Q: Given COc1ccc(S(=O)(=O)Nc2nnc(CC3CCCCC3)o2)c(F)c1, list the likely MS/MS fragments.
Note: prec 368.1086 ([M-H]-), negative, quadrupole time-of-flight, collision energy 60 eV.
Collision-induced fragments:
75.023 / 54 <C6H3->
87.973 / 21
95.029 / 82 <C6H4F->
105.034 / 405 <C7H5O->
110.017 / 164
119.024 / 96 <C6H3N2O->
125.041 / 438 <C7H6FO->
126.012 / 48
147.020 / 242
150.023 / 931
213.986 / 999
229.009 / 128
Ion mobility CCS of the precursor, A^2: 187.3
